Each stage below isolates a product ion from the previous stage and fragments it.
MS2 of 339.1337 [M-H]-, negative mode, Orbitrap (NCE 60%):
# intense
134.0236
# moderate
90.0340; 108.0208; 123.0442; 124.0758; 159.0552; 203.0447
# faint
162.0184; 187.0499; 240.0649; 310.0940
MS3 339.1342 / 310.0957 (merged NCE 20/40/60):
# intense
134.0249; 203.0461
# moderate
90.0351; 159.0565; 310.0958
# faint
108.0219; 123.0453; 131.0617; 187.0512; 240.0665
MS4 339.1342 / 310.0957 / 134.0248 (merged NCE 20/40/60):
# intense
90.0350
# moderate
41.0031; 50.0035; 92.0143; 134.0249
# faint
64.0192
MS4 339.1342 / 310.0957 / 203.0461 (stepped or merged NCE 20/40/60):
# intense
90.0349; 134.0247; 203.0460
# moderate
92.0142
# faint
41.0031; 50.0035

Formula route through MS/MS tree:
C19H19N2O4-, minus C2H5 gives C17H14N2O4-, minus C7H7O gives C10H7N2O3-
formula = C19H20N2O4
smiles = CCOc1ccc(-c2n[nH]c(C)c2Oc2cccc(OC)c2)c(O)c1
